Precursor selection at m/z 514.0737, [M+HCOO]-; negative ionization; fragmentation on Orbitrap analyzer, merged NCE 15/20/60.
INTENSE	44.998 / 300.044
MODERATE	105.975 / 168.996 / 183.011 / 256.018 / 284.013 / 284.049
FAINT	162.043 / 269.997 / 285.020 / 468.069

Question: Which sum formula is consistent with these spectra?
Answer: C22H19N3O5S2
Question: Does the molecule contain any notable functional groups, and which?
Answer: methoxy; nitrile; benzene ring; thiophene; imidazole
Question: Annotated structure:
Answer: COc1cc2ncn(-c3cc(OCc4ccccc4S(C)(=O)=O)c(C#N)s3)c2cc1OC
